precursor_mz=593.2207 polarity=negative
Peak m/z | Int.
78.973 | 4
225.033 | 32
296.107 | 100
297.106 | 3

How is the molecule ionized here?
[2M-H]-
Candidate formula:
C13H19N3O3S
Count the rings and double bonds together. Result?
6
Substructure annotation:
sulfonamide, urea, benzene ring, pyrrolidine
Report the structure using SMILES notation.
NS(=O)(=O)Cc1ccc(CNC(=O)N2CCCC2)cc1
Instrument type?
Bruker timsTOF Pro 2
CE:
40 eV
Collision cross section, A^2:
232.2
